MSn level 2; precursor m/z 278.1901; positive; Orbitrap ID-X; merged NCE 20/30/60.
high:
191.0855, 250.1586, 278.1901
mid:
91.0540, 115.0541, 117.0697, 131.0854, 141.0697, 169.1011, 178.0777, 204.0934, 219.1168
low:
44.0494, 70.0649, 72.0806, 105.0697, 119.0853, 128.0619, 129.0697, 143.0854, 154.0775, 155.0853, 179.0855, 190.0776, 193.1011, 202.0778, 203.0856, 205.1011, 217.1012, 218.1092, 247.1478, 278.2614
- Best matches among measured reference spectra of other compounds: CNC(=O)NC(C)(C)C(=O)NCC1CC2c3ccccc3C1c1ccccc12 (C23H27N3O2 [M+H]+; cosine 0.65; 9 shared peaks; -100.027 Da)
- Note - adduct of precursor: [M+H]+
- Which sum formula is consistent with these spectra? C20H23N
- What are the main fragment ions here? 250.1586 C18H20N+; 191.0855 C15H11+; 178.0777 C14H10+
- In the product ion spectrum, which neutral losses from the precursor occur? C2H4 (ethylene) to 250.1586
- Predicted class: Benzenoids / Anthracenes
- Notes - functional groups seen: secondary amine; benzene ring
- Propose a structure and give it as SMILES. CNCCCC12CCC(c3ccccc31)c1ccccc12
- Assigned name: maprotiline
